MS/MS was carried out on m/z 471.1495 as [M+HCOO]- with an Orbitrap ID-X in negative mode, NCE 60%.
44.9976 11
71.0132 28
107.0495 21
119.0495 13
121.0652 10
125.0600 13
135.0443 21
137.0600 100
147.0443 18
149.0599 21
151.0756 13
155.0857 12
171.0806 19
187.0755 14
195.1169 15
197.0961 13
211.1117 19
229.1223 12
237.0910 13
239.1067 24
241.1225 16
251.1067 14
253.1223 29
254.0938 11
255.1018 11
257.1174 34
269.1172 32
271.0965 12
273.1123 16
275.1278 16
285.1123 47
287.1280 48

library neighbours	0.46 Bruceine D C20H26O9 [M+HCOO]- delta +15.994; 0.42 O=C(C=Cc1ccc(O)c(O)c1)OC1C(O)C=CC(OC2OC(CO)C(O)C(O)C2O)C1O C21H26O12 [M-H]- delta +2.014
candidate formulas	C19H21F3N4O4 (-0.5 ppm), C22H20F2N4O3 (+2.2 ppm), C20H26O10 (-3.1 ppm), C27H23ClN2O (+3.3 ppm); 106 CHNOPSFCl formulas within 5 ppm
formula	C20H26O10
fragments	287.1280 C17H19O4-; 285.1123 C17H17O4-; 257.1174 C16H17O3-; 149.0599 C9H9O2-; 137.0600 C8H9O2-; 135.0443 C8H7O2-; 107.0495 C7H7O-; 71.0132 C3H3O2-
groups	lactone; ketone; alcohol
smiles	CC1=CC(=O)C(O)C2(C)C1CC1OC(=O)C(O)C3(O)C4(CO)OCC13C2C(O)C4O
name	yadanziolide A
